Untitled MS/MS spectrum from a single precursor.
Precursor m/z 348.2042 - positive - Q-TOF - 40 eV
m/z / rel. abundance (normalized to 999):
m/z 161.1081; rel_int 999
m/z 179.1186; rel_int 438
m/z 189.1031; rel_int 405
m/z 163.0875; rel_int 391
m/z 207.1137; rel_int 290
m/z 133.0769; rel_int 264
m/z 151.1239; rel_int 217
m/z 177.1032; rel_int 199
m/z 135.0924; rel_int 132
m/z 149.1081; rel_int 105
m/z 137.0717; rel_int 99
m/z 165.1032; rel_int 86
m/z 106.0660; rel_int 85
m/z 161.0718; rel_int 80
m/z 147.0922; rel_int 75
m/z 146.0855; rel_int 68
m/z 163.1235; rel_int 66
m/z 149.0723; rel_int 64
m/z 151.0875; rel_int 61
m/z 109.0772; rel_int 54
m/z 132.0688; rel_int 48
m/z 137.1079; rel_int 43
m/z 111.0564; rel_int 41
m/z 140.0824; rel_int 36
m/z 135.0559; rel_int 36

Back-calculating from [M+H]+, 348.2042 - 1.0073 yields a neutral mass of 347.1969 Da.
24 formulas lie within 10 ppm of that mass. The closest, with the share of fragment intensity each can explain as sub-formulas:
C17H25N5O3 +3.4 ppm, 100%
C11H26N9O2P +6.4 ppm, 89%
C12H23F2N9O -7.0 ppm, 98%
C22H25N3O -8.2 ppm, 93%
Result: C17H25N5O3 (+3.4 ppm, RDBE 8). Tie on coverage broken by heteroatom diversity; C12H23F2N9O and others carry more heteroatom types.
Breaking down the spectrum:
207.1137 C11H15N2O2+, loss of C6H11N3O
189.1031 C11H13N2O+, loss of C6H13N3O2
179.1186 C10H15N2O+, loss of C7H11N3O2
177.1032 C10H13N2O+, loss of C7H13N3O2
163.0875 C9H11N2O+, loss of C8H15N3O2
161.1081 C10H13N2+, loss of C7H13N3O3
151.1239 C9H15N2+, loss of C8H11N3O3
135.0924 C8H11N2+, loss of C9H15N3O3
133.0769 C8H9N2+, loss of C9H17N3O3
Fragment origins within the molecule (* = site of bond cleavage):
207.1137 *C(=O)c1cn(CC)nc1C1CCOCC1
179.1186 *c1cn(CC)nc1C1CCOCC1
177.1032 *c1cn(CC)nc1C1CCOCC1
163.0875 *Cn1cc(*)c(C2CCOCC2)n1
Name: 7-[1-ethyl-3-(oxan-4-yl)-1H-pyrazole-4-carbonyl]-octahydroimidazo[1,5-a]pyrazin-3-one; Formula: C17H25N5O3; SMILES: CCn1cc(C(=O)N2CCN3C(=O)NCC3C2)c(C2CCOCC2)n1
